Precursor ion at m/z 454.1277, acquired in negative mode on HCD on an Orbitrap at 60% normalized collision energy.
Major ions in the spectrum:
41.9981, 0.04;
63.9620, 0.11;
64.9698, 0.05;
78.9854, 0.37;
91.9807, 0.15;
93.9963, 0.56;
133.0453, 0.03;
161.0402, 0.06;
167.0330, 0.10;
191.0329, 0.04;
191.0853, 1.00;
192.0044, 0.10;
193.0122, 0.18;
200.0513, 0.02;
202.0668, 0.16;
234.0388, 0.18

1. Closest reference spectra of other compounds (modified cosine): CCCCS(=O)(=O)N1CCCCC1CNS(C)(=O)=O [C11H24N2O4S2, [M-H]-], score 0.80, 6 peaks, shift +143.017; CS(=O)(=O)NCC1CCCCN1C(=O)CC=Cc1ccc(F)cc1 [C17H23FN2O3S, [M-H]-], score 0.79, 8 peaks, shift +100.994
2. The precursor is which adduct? [M-H]-
3. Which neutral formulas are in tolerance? C20H26FN3O4S2 (+0.2 ppm), C21H26ClNO8 (+0.6 ppm), C13H23F2N9O3S2 (+3.6 ppm); 131 CHNOPSFCl formulas within 5 ppm
4. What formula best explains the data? C20H26FN3O4S2
5. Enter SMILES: CS(=O)(=O)NCC1CCCCN1C(=O)C1CSC2(c3ccc(F)cc3)CCC(=O)N12
